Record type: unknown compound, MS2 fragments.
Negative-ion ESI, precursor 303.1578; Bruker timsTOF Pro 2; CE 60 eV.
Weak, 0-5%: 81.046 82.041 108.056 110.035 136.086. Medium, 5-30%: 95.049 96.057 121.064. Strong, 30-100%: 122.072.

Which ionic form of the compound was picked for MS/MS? [M-H]-. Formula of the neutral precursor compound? C14H20N6O2. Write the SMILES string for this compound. Cc1n[nH]c(C2CCC(CNC(=O)Cn3nccc3C)O2)n1.
